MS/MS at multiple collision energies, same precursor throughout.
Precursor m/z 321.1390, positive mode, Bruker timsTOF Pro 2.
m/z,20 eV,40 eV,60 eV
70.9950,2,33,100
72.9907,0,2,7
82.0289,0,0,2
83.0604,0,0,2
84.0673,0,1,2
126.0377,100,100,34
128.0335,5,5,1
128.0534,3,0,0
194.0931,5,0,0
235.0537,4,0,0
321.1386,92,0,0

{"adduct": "[M+H]+", "fragments": "126.0377 C6H8NS+", "formula": "C15H20N4O2S", "smiles": "CCc1nc(CN2CCN(C(=O)c3cc(C)no3)CC2)cs1", "name": "1-[(2-ethyl-1,3-thiazol-4-yl)methyl]-4-(3-methyl-1,2-oxazole-5-carbonyl)piperazine"}
